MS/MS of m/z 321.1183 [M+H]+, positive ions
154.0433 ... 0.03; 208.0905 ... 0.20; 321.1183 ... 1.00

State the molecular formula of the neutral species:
C15H17FN4OS
Assign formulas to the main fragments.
208.0905 C10H14N3S+
What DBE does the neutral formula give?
9
Q: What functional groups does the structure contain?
pyridine, pyrrolidine, aryl fluoride
Q: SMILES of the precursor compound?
Fc1ccc(OCC2CCN(c3nc(C4CC4)ns3)C2)nc1
MS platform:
Orbitrap ID-X
CE:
NCE 20%
